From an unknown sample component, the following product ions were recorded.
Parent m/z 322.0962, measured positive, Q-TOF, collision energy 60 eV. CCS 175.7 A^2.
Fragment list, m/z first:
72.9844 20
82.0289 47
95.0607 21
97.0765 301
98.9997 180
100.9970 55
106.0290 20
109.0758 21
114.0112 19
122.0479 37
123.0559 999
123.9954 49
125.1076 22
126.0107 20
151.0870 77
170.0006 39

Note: [M+H]+ assumed; M = 322.0962 - 1.0073 = 321.0889 Da.
Formula: C15H16ClN3O3, +2.8 ppm, RDBE 9 (one of 68 candidates at 10 ppm).
Breaking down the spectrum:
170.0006 C7H5ClNO2+, loss of C8H12N2O
151.0870 C8H11N2O+, loss of C7H6ClNO2
123.9954 C6H3ClN+, loss of C9H14N2O3
123.0559 C6H7N2O+, loss of C9H10ClNO2
97.0765 C5H9N2+, loss of C10H8ClNO3
Substructure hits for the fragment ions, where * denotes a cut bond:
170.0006 *Nc1cc(Cl)cc(C(=O)O)c1
151.0870 *C(=O)c1c(C)nn(CC)c1C
123.9954 *Nc1cc(*)cc(Cl)c1
123.0559 *C(=O)c1c(C)nn(*)c1C
The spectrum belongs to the C15H16ClN3O3 compound CCn1nc(C)c(C(=O)Nc2cc(Cl)cc(C(=O)O)c2)c1C.
